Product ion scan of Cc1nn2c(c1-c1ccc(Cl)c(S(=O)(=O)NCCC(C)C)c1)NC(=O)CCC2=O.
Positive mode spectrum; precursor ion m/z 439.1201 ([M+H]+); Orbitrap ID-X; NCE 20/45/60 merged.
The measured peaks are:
mz,intensity,formula
55.017,10,C3H3O+
71.085,5,C5H11+
197.094,7,
206.048,7,C10H9ClN3+
208.087,8,C13H10N3+
218.048,8,C11H9ClN3+
225.089,14,
234.042,5,C11H9ClN3O+
242.048,6,C13H9ClN3+
260.058,15,C13H11ClN3O+
271.051,7,
288.054,62,C14H11ClN3O2+
341.047,4,C13H14ClN4O3S+
357.114,5,C15H22ClN4O2S+
369.041,22,C14H14ClN4O4S+
439.120,100,C19H24ClN4O4S+
